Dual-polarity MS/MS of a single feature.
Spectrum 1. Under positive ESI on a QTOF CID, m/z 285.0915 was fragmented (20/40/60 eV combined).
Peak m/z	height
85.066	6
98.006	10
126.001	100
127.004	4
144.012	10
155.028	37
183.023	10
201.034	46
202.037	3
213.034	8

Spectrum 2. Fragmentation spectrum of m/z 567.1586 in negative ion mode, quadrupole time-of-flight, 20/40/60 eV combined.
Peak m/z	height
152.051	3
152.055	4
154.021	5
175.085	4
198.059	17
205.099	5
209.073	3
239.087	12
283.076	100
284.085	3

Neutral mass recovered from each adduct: 284.0842 from 285.0915 as [M+H]+; 284.0829 from 567.1586 as [2M-H]-.
Q: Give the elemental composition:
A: C12H16N2O4S
Q: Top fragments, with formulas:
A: from the [2M-H]- precursor, 283.076 C12H15N2O4S-, 154.021 C6H6N2OS-
Q: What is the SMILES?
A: Cc1nc(C(=O)N(CC(=O)O)C2CCOCC2)cs1
Q: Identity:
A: 2-[1-(2-methyl-1,3-thiazol-4-yl)-N-(oxan-4-yl)formamido]acetic acid
